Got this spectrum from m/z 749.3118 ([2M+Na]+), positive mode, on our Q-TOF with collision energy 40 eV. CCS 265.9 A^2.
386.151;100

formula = C18H25N3O3S
